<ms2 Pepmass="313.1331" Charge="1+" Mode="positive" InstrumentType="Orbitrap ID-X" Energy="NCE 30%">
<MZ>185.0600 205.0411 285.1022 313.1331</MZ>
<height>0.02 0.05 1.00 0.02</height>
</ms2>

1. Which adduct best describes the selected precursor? [M+H]+
2. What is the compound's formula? C21H16N2O
3. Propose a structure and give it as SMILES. CCOc1nc2c(c(-c3ccccc3)c1C#N)Cc1ccccc1-2
4. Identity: 2-ethoxy-4-phenyl-5H-indeno[1,2-b]pyridine-3-carbonitrile
